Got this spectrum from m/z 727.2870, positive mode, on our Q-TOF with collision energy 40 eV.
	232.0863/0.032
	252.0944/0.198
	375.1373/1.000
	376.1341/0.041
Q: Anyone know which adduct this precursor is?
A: [2M+Na]+
Q: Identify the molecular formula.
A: C15H21FN6OS
Q: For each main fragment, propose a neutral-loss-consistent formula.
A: 375.1373 C15H21FN6NaOS+
